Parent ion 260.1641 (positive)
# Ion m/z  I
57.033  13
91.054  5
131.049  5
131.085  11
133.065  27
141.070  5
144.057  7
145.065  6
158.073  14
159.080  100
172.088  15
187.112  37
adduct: [M+H]+
neutral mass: 259.1572
formula: C16H21NO2
fragments: 187.112 C13H15O+; 159.080 C11H11O+; 133.065 C9H9O+
diagnostic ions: 91.054 = benzyl/tropylium
class: Benzenoids > Indanes
smiles: CCC(=O)NCCC1CCc2ccc3c(c21)CCO3
name: Ramelteon
instrument: Orbitrap ID-X
collision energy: NCE 60%
